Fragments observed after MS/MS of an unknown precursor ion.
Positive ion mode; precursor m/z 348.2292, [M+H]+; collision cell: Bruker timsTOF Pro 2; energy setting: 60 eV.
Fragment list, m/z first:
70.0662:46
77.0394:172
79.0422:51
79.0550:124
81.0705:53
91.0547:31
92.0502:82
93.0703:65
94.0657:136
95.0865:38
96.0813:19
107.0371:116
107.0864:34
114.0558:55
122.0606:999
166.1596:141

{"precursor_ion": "C19H30N3O3+", "fragments": "166.1596 C11H20N+; 122.0606 C7H8NO+; 94.0657 C6H8N+; 79.0550 C6H7+; 77.0394 C6H5+", "diagnostic_ions": "70.0662 = pyrrolinium (proline/pyrrolidine immonium)", "formula": "C19H29N3O3", "smiles": "COc1cccc(CNC(=O)N2CCCC2C2CC(C)CCC2O)n1"}
